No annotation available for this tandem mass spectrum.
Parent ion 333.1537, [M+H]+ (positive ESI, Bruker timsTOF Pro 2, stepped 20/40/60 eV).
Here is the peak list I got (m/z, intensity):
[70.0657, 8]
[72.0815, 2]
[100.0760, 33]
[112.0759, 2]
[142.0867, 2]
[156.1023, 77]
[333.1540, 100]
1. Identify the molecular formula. C14H19F3N4O2
2. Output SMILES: Cc1cc(C(F)(F)F)nc(NCC23COCCN2CCOC3)n1
